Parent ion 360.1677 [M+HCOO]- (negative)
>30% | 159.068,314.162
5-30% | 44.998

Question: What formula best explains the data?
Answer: C16H21N5O2
Question: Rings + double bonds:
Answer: 9
Question: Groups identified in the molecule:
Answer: methoxy; urea; benzene ring
Question: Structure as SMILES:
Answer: COCCC1(CNC(=O)Nc2cccc(-n3ccnn3)c2)CC1
Question: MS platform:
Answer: Orbitrap ID-X
Question: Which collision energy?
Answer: NCE 20%
